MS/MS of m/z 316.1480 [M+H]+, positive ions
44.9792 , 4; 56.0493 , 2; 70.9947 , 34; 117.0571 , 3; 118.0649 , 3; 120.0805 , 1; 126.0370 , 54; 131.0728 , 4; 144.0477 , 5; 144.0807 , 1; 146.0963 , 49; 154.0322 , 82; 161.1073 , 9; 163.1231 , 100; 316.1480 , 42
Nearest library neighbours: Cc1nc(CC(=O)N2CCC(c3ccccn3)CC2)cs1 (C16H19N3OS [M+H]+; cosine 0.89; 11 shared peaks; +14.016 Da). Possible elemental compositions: C9H23ClFN7S (-0.3 ppm), C17H21N3OS (+0.6 ppm), C13H24ClF2NO3 (-1.8 ppm); 16 CHNOPSFCl formulas within 5 ppm. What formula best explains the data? C17H21N3OS. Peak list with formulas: 163.1231 C10H15N2+, 161.1073 C10H13N2+, 154.0322 C7H8NOS+, 146.0963 C10H12N+, 131.0728 C9H9N+, 126.0370 C6H8NS+, 118.0649 C8H8N+, 117.0571 C8H7N+. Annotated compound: 2-(2-ethyl-1,3-thiazol-4-yl)-1-[4-(pyridin-2-yl)piperidin-1-yl]ethan-1-one. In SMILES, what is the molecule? CCc1nc(CC(=O)N2CCC(c3ccccn3)CC2)cs1. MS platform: Orbitrap ID-X. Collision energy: merged NCE 20/30/60.
